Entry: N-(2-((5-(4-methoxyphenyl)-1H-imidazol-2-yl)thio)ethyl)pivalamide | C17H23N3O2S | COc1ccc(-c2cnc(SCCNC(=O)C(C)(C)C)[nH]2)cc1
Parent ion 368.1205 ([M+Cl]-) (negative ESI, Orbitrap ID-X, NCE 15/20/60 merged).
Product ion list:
# DOMINANT [>30%]
189.0124 [C9H5N2OS-] / 190.0202 / 332.1422 [C17H22N3O2S-]
# INTERMEDIATE [5-30%]
205.0433
# MINOR [<5%]
57.9754 / 100.0764 [C5H10NO-] / 118.0296 / 204.0356 / 216.0358
